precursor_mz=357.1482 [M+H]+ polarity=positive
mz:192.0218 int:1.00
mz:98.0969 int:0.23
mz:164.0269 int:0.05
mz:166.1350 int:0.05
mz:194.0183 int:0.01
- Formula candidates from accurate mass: C19H21ClN4O (+1.5 ppm), C9H18F6N6O2 (+3.9 ppm), C22H17FN4 (-7.9 ppm), C25H18F2 (+9.2 ppm); 79 CHNOPSFCl formulas within 10 ppm
- MolecularFormula: C19H21ClN4O
- Substance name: 5-chloro-2-methyl-3-{4-[(1H-pyrazol-1-yl)methyl]piperidine-1-carbonyl}-1H-indole
- Predicted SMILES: Cc1[nH]c2ccc(Cl)cc2c1C(=O)N1CCC(Cn2cccn2)CC1
- Instrument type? Bruker timsTOF Pro 2
- Which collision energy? 40 eV
- Collision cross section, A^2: 182.9
